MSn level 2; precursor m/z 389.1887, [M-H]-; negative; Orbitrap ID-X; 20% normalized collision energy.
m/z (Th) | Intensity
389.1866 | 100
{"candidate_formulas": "C23H31ClO3 (-0.5 ppm), C16H30F4N2O2S (-1.1 ppm), C21H27FN2O4 (+1.3 ppm), C17H31F4O3P (+3.3 ppm), C13H26N8O6 (-4.0 ppm); 40 CHNOPSFCl formulas within 5 ppm", "formula": "C23H31ClO3"}
